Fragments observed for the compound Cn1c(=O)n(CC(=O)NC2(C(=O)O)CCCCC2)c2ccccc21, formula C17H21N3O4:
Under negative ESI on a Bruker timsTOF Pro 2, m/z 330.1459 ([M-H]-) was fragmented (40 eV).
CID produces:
strong (>30%): 142.087 [C7H12NO2-]
medium (5-30%): 147.056 [C8H7N2O-] 131.062 [C8H7N2-]
weak (<5%): 132.033 [C7H4N2O-] 161.072 [C9H9N2O-]
CCS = 180.7
